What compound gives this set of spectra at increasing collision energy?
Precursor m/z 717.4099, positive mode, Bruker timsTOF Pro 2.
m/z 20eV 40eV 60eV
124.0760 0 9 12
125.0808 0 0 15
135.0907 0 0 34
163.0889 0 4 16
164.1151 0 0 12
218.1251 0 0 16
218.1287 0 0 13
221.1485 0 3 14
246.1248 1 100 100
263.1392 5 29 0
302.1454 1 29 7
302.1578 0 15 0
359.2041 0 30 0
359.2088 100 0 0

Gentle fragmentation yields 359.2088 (C19H27N4O3+) as the main ion, while stronger fragmentation makes 246.1248 (C13H16N3O2+) the main ion.
Precursor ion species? [2M+H]+. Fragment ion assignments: 359.2088 C19H27N4O3+, 263.1392 C14H19N2O3+, 246.1248 C13H16N3O2+, 218.1287 C12H16N3O+, 135.0907 C8H11N2+, 124.0760 C7H10NO+. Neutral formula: C19H26N4O3. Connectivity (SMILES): Cc1c(C2C(C(=O)NCC3=CCCOC3)CC(=O)N2C2CC2)cnn1C.
